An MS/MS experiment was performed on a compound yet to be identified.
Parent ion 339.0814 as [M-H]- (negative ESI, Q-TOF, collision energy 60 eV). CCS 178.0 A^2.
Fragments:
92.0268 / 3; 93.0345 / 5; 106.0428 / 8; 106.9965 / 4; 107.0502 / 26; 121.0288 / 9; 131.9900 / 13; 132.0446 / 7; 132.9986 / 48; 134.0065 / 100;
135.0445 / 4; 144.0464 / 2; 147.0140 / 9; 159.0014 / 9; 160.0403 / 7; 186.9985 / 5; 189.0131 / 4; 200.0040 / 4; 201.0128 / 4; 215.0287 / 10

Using [M-H]-, the arithmetic 339.0814 + 1.0073 gives 340.0887 Da for M.
98 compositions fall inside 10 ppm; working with C18H16N2O3S (+1.5 ppm; RDBE 12).
How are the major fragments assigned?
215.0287 C11H7N2OS-, loss of C7H8O2
160.0403 C9H6NO2-, loss of C9H9NOS
159.0014 C8H3N2S-, loss of C10H12O3
134.0065 C7H4NS-, loss of C11H11NO3
132.0446 C8H6NO-, loss of C10H9NO2S
131.9900 C7H2NS-, loss of C11H13NO3
121.0288 C7H5O2-, loss of C11H10N2OS
107.0502 C7H7O-, loss of C11H8N2O2S
106.0428 C7H6O-, loss of C11H9N2O2S
Formula C18H16N2O3S - structure O=C(c1ccc2ncsc2c1)N1CCOC(c2cccc(O)c2)C1.
